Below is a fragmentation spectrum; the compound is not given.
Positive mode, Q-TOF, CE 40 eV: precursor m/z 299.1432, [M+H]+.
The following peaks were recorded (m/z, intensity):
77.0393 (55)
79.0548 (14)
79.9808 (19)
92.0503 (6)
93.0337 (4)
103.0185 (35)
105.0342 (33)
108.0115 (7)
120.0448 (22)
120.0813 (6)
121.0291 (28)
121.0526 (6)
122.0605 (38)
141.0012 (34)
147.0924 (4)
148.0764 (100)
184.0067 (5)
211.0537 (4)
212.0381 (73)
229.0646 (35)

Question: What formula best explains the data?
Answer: C14H22N2O3S
Question: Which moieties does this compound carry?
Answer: amide, sulfonamide, benzene ring
Question: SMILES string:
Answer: CCNS(=O)(=O)c1ccc(C(=O)NC(CC)CC)cc1
